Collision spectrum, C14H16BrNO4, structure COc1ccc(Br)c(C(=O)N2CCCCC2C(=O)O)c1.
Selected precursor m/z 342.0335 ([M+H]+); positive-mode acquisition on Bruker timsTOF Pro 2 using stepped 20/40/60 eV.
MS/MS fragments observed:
**big peaks** 212.955 [C8H6BrO2+]
**mid-size peaks** 78.047 [C6H6+]	154.950 [C6H4Br+]	169.937 [C6H3BrO+]	184.961 [C7H6BrO+]	296.029 [C13H15BrNO2+]
**small peaks** 342.034 [C14H17BrNO4+]
CCS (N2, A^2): 163.5
